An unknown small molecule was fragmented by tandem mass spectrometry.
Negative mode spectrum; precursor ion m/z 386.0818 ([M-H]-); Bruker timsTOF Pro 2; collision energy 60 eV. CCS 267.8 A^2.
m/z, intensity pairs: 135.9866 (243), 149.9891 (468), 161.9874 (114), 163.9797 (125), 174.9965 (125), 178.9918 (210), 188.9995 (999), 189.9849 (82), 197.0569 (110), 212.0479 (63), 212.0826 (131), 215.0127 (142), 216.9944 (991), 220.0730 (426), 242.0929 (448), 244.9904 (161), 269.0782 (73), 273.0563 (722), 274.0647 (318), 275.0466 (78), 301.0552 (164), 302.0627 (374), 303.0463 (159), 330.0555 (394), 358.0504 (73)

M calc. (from [M-H]-): 386.0818 + 1.0073 = 387.0891 Da
Considering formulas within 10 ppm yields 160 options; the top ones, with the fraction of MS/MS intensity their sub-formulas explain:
C17H23FNO2PS2 -0.3 ppm, 97%
C14H13F4N7S +0.4 ppm, 99%
C18H17N3O5S +0.5 ppm, 100%
C16H19F2N3O2S2 +1.0 ppm, 100%
C11H17N9O3S2 -1.3 ppm, 97%
Candidate C18H17N3O5S preferred (+0.5 ppm, RDBE 12); candidates such as C16H19F2N3O2S2 achieve the same coverage only with more heteroatom kinds.
Annotated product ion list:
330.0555 C15H12N3O4S-, loss of C3H4O
302.0627 C14H12N3O3S-, loss of C4H4O2
274.0647 C13H12N3O2S-, loss of C5H4O3
149.9891 C6H2N2OS-, loss of C12H14NO4
135.9866 C6H2NOS-, loss of C12H14N2O4
Match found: C18H17N3O5S / O=C(Nc1nc2cc3c(cc2s1)OCCO3)c1coc(C2CCOCC2)n1
